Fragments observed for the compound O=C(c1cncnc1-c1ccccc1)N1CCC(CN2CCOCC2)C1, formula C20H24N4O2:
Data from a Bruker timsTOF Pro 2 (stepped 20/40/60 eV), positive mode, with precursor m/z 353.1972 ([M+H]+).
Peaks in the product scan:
353.1977:100.0, 183.0560:89.1, 128.0499:47.6, 100.0760:25.9, 185.0709:11.5, 155.0607:10.2, 156.0451:9.1, 101.0389:3.6
CCS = 177.8
